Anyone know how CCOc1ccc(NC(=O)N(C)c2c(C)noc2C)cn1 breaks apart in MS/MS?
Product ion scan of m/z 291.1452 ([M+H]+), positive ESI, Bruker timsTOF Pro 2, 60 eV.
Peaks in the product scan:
76.0182 72 C5H2N+
91.0291 231 C5H3N2+
119.0244 999 C6H3N2O+
137.0351 321 C6H5N2O2+
CCS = 171.8
